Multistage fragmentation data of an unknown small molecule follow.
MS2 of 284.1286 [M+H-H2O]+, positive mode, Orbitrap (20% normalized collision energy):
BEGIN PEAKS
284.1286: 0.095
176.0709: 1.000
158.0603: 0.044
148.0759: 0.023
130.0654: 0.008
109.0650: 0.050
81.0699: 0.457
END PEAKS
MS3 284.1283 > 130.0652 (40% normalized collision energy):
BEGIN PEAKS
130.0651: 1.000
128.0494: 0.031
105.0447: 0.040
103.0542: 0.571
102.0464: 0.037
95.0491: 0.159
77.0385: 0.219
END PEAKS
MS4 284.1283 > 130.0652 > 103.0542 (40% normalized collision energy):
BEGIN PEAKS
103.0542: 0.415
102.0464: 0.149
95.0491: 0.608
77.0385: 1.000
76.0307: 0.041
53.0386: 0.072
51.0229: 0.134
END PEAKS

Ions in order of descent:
C17H18NO3+ -(C8H10O3)-> C9H8N+ -(CHN)-> C8H7+
Which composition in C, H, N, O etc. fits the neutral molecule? C17H19NO4. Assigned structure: O=C(NCC(O)c1ccc(-c2ccco2)o1)C1CC=CCC1.
